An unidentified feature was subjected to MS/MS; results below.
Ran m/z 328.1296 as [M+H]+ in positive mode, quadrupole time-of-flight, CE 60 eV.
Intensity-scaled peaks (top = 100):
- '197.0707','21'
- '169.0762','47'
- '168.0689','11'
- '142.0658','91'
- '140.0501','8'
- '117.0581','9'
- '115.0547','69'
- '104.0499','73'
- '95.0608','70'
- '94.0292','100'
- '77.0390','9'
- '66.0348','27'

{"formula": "C17H17N3O4", "smiles": "Cc1nc(-c2ccccc2)ncc1C(=O)N1CCOC(C(=O)O)C1"}
